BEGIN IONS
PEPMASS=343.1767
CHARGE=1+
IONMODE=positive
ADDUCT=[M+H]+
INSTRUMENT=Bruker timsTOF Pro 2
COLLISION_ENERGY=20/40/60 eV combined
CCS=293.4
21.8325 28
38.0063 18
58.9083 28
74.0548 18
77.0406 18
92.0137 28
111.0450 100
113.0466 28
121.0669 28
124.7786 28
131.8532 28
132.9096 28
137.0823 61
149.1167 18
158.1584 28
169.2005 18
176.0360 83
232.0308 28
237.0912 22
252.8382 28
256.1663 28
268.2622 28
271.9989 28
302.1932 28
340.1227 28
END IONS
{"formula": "C18H22N4O3", "smiles": "COc1ccc(NC(=O)c2cc(C(C)C)[nH]n2)c(C(=O)NC2CC2)c1"}
